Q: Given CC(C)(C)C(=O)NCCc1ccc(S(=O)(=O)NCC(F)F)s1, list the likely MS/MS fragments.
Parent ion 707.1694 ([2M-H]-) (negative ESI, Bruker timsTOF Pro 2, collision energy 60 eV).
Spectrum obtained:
# | m/z (Th) | Rel. Int. [%] | assignment
1 | 143.9936 | 21 | C2H4F2NO2S-
2 | 239.9968 | 16 | C7H8F2NO2S2-
3 | 353.0811 | 100 | C13H19F2N2O3S2-
CCS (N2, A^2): 245.5
